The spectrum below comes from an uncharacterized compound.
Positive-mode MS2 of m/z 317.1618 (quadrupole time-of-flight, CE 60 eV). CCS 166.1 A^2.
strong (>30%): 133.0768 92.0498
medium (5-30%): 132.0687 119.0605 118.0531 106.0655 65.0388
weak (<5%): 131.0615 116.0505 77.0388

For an [M+H]+ ion, the uncharged species has mass 317.1618 - 1.0073 = 316.1545 Da.
Elemental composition C16H20N4O3 (+3.1 ppm, RDBE 9), picked from 35 formulas within 10 ppm.
Main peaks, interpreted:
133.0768 C8H9N2+, loss of C8H12N2O3
132.0687 C8H8N2+, loss of C8H13N2O3
119.0605 C7H7N2+, loss of C9H14N2O3
118.0531 C7H6N2+, loss of C9H15N2O3
92.0498 C6H6N+, loss of C10H15N3O3
Substructure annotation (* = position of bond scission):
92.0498 *Nc1ccccc1*
Spectrum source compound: COCCc1noc(CN2CC(C)C(=O)Nc3ccccc32)n1, C16H20N4O3.
